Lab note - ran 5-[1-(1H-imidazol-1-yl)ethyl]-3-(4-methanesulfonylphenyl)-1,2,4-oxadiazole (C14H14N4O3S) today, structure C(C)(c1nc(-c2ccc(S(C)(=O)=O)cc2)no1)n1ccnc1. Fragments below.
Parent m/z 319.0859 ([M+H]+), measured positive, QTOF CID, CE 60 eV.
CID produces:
69.045 4
76.031 17
95.061 15
103.042 3
117.058 4
143.061 2
144.032 4
144.069 100
223.055 4
